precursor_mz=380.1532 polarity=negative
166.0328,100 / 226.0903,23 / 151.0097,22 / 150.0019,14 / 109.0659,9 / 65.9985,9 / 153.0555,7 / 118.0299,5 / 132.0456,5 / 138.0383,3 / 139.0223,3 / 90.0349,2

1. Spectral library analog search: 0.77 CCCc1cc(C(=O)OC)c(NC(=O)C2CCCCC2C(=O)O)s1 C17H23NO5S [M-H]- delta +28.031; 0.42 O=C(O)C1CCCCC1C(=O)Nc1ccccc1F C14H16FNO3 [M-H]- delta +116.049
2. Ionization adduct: [M-H]-
3. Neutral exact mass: 381.1610
4. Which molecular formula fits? C19H27NO5S
5. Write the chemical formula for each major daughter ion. 226.0903 C11H16NO2S-; 166.0328 C8H8NOS-; 153.0555 C8H9O3-; 109.0659 C7H9O-; 65.9985 C3NO-
6. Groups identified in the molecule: carboxylic acid; ester; amide; thiophene
7. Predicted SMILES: CCc1c(C)sc(NC(=O)C2CCCCC2C(=O)O)c1C(=O)OC(C)C
8. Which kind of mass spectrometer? Orbitrap ID-X, MSn scans merged into one pseudo-MS2
9. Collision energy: stepped or merged NCE 20/30/40/60
